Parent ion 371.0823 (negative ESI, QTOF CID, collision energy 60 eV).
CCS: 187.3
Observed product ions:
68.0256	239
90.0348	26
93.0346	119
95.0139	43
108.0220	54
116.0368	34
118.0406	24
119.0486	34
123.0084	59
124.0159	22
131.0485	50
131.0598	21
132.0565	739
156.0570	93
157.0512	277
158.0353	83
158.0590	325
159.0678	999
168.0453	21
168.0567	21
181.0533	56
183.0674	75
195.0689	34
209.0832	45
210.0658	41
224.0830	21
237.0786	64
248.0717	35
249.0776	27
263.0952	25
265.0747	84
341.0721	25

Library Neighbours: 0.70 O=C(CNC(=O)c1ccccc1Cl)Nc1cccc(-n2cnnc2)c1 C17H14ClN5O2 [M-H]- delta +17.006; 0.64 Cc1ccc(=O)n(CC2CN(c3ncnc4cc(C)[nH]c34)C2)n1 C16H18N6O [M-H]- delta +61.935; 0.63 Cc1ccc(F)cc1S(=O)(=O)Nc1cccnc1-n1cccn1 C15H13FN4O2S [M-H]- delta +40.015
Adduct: [M-H]-
Formula: C17H16N4O4S
Fragments: 159.0678 C8H7N4-, 93.0346 C6H5O-, 68.0256 C2H2N3-
Smiles: O=S(=O)(Nc1cccc(-n2cnnc2)c1)c1ccc2c(c1)OCCCO2
Name: N-[3-(4H-1,2,4-triazol-4-yl)phenyl]-3,4-dihydro-2H-1,5-benzodioxepine-7-sulfonamide
